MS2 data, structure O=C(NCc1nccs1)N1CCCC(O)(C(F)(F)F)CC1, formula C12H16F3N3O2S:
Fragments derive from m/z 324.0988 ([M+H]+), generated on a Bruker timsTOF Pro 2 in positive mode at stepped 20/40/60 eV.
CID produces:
324.0991:42[C12H17F3N3O2S+] 210.0745:14 184.0952:100[C7H13F3NO+] 166.0848:14[C7H11F3N+] 149.0578:5[C7H8F3+] 146.0784:6[C7H10F2N+] 141.0123:86[C5H5N2OS+] 129.0516:7[C7H7F2+] 127.0363:4[C4H6F3O+] 109.0456:7[C4H7F2O+] 98.0065:82 88.0401:3
Collision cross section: 167.0
